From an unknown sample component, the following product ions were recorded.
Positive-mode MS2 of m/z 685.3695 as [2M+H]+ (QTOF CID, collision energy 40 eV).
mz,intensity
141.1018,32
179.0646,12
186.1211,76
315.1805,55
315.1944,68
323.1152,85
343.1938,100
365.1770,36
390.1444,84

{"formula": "C17H22N6O2", "smiles": "CC(C)C1C(=O)NCCN1C(=O)Nc1cn(Cc2ccccc2)nn1", "name": "N-(1-benzyl-1H-1,2,3-triazol-4-yl)-3-oxo-2-(propan-2-yl)piperazine-1-carboxamide"}
